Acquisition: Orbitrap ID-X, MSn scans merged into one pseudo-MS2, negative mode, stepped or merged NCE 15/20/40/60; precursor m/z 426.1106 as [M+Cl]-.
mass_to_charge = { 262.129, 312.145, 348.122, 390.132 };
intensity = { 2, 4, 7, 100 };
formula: C18H22ClN5O3
fragments: 390.132 C18H21ClN5O3-, 348.122 C16H19ClN5O2-
smiles: CC(=O)Nc1c(C(=O)N2CCN(CCO)CC2)cnn1-c1ccccc1Cl
